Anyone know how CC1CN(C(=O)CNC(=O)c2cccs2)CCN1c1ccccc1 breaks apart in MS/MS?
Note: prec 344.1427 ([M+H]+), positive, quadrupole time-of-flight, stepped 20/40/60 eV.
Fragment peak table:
177.1391, 100 / 110.9902, 97 / 120.0811, 37 / 344.1432, 21 / 168.0117, 12 / 140.0167, 9 /
118.0654, 6 / 134.0965, 5 / 84.0807, 3 / 82.9948, 3
Collision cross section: 174.9
